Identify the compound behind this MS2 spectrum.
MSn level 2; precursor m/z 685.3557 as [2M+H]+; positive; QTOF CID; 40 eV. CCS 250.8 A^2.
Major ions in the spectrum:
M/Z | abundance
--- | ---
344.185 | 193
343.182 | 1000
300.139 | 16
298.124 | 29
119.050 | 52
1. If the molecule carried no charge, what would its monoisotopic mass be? 342.1744
2. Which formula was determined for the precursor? C40H47F2N4O4+
3. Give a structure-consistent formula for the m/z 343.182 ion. C20H24FN2O2+
4. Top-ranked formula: C20H23FN2O2
5. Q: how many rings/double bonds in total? 10
6. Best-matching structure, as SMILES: CN(C)Cc1cccc(C(=O)N2CC(O)CC2c2ccc(F)cc2)c1
7. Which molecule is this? 1-{3-[(dimethylamino)methyl]benzoyl}-5-(4-fluorophenyl)pyrrolidin-3-ol
